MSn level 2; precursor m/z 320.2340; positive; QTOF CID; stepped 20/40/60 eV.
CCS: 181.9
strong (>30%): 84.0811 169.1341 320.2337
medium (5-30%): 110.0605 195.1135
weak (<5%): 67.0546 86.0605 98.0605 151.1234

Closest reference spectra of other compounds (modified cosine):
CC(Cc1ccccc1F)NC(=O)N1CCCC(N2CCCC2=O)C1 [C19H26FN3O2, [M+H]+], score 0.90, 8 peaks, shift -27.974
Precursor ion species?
[M+H]+
Molecule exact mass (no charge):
319.2260
What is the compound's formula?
C18H29N3O2
Which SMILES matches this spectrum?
O=C(NCC1CC2CCC1C2)N1CCCC(N2CCCC2=O)C1
